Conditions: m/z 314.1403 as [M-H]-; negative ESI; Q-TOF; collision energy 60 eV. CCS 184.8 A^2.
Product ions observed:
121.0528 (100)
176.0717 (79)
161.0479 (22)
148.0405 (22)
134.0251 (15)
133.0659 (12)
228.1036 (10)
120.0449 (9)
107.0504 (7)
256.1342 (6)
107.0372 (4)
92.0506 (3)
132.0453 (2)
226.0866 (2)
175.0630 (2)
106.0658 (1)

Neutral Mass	315.1471
Precursor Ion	C18H20NO4-
Formula	C18H21NO4
Smiles	C(=O)(O)COc1ccc(NC(=O)C2CC3C=CC2CC3)c(C)c1
